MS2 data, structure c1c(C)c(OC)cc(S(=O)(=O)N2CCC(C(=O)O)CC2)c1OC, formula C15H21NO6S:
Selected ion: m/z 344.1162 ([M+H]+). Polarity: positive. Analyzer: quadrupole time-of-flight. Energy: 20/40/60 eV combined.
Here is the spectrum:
(91.054,100)(C7H7+)  (112.076,36)(C6H10NO+)  (121.065,28)(C8H9O+)  (123.081,44)(C8H11O+)  (139.076,29)(C8H11O2+)  (151.076,38)(C9H11O2+)  (215.038,30)(C9H11O4S+)  (344.117,34)(C15H22NO6S+).
CCS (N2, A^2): 174.9
